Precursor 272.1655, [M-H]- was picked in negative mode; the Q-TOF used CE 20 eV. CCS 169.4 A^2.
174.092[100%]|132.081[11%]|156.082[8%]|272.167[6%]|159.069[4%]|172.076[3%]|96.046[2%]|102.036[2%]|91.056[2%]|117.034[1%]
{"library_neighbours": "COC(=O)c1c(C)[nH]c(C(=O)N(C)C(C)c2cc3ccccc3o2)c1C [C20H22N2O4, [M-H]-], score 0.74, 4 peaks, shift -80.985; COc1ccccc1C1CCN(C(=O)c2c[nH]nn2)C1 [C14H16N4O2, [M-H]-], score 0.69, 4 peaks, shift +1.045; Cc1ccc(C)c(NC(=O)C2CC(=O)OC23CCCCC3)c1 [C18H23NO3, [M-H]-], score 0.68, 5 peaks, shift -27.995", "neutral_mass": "273.1729", "formula": "C17H23NO2", "fragments": "174.092 C11H12NO-, 172.076 C11H10NO-, 159.069 C10H9NO-, 156.082 C11H10N-, 132.081 C9H10N-", "smiles": "C(C(=O)NC1(c2ccccc2)CC1)C1(O)CCCCC1"}
